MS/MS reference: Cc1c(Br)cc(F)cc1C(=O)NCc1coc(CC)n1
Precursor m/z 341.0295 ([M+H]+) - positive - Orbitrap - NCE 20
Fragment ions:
strong: 110.0600, 214.9505
medium: 82.0650, 109.0760, 128.0706, 341.0295
